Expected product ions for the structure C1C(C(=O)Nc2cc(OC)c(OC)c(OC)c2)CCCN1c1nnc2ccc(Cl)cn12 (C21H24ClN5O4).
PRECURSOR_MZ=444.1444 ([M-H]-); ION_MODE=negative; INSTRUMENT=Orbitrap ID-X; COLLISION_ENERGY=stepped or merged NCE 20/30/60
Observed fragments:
Ion m/z: 444.1461, 264.1240, 249.1003, 233.0609, 197.0832, 193.0282, 182.0823, 179.0215, 167.0582, 152.0345
height: 351, 559, 159, 130, 194, 113, 99, 155, 594, 1000
ion: C21H23ClN5O4-, C14H18NO4-, -, -, C11H9N4-, C8H6ClN4-, C9H12NO3-, -, -, -
